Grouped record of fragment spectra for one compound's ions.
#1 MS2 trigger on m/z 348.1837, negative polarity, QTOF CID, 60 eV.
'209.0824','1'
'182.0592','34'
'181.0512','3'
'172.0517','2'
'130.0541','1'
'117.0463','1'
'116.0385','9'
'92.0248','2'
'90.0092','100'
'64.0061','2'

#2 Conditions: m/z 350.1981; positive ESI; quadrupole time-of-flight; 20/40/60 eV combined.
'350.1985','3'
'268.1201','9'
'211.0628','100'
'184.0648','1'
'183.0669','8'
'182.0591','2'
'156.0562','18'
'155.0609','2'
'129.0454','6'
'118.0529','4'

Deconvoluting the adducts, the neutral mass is 349.1910 from 348.1837 as [M-H]-, 349.1908 from 350.1981 as [M+H]+.
1. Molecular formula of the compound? C20H23N5O
2. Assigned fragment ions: from the [M+H]+ precursor, 268.1201 C14H14N5O+, 211.0628 C11H7N4O+, 183.0669 C10H7N4+, 156.0562 C9H6N3+
3. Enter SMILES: N#Cc1cnn(-c2ccc(C(=O)N(C3CCCCC3)C3CC3)cc2)c1N
